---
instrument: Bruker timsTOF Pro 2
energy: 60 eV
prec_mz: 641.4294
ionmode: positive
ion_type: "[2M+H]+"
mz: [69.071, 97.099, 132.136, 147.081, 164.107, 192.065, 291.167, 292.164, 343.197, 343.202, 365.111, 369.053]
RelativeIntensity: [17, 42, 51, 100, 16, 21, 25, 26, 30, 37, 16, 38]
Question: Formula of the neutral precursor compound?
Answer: C18H28N2O3
Question: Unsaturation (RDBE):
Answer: 6
Question: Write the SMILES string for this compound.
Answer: CC(NC(=O)NC(CCO)C(C)(C)C)C1COc2ccccc21
